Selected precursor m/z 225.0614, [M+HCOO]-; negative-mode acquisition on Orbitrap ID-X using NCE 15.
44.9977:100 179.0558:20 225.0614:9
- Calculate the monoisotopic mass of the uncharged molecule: 180.0634
- Possible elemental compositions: C6H12O6 (-1.1 ppm)
- Formula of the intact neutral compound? C6H12O6
- Fragmentation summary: 179.0558 C6H11O6-
- Which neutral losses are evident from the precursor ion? CH2O2 (formic acid from the adduct) to 179.0558
- Identify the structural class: Organic oxygen compounds > Organooxygen compounds > Alcohols and polyols
- To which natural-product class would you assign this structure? Carbohydrates > Polyols > Cyclitols
- Structure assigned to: inositol
- Top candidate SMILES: OC1C(O)C(O)C(O)C(O)C1O
- Where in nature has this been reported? Glycine max, Pisum sativum and others
